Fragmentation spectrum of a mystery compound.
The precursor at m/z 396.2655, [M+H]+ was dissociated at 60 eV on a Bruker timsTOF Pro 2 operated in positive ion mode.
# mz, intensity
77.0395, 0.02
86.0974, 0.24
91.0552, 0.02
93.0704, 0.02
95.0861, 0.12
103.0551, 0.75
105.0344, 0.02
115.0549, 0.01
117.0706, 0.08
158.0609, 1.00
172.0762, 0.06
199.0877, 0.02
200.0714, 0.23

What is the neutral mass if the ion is [M+H]+? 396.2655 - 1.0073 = 395.2582 Da.
formula_candidates=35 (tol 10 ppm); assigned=C24H33N3O2; error=+2.4 ppm; rdbe=10
Consistent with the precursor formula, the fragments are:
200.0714 C12H10NO2+, loss of C12H24N2
172.0762 C11H10NO+, loss of C13H24N2O
158.0609 C10H8NO+, loss of C14H26N2O
95.0861 C7H11+, loss of C17H23N3O2
86.0974 C5H12N+, loss of C19H22N2O2
This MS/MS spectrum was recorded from O=C(CCc1ncc(-c2ccccc2)o1)NCC1(N2CCCCC2)CCCCC1, which has the formula C24H33N3O2.
